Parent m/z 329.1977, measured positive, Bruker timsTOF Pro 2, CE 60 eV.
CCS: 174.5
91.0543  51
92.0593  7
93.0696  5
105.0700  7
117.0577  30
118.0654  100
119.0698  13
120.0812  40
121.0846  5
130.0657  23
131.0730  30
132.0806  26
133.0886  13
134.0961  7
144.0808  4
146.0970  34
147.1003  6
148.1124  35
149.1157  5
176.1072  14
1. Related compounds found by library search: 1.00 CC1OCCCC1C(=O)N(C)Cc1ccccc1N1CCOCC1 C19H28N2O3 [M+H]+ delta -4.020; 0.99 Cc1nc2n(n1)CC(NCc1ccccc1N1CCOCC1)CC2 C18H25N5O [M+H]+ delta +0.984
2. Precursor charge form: [M+H]+
3. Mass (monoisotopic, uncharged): 328.1899
4. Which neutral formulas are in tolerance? C11H24N10S (-0.6 ppm), C18H24N4O2 (+1.5 ppm), C13H25ClN8 (+4.1 ppm), C14H20N10 (+9.7 ppm); 30 CHNOPSFCl formulas within 10 ppm
5. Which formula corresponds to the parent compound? C18H24N4O2
6. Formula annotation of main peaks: 148.1124 C10H14N+; 146.0970 C10H12N+; 120.0812 C8H10N+; 118.0654 C8H8N+; 91.0543 C7H7+
7. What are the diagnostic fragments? 91.0543 = benzyl/tropylium
8. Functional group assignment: alcohol; secondary amine; aniline nitrogen; benzene ring; morpholine; pyrazole
9. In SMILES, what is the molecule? OC1CC(NCc2ccccc2N2CCOCC2)C1n1cccn1
